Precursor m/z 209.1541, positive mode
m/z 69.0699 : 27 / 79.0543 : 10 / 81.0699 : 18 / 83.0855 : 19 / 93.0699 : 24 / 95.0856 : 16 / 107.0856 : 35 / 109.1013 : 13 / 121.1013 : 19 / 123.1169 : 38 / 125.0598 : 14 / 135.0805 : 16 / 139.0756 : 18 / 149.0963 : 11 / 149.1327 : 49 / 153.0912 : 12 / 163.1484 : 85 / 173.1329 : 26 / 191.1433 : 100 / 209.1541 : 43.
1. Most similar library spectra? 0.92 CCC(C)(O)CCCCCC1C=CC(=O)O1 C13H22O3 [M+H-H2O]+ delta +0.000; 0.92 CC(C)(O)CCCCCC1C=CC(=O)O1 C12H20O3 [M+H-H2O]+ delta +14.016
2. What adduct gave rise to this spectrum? [M+H-H2O]+
3. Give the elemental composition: C13H22O3
4. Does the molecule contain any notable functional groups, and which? lactone, alcohol
5. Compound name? (2S)-2-[(6S)-7-hydroxy-6-methyloctyl]-2H-furan-5-one
6. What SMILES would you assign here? CC(O)C(C)CCCCCC1C=CC(=O)O1
7. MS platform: Orbitrap ID-X
8. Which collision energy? 15% (normalized)
